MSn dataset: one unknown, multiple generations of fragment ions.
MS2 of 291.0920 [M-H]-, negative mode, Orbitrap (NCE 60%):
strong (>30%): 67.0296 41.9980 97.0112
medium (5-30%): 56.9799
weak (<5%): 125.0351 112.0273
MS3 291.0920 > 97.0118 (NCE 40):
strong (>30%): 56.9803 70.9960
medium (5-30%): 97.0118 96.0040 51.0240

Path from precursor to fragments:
C13H15N4O2S- -(C8H10N4O2)-> C5H5S-
- What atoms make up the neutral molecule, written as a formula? C13H16N4O2S
- Structure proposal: c1(C(=O)NC(C)(Cn2cccn2)C(N)=O)cc(C)cs1
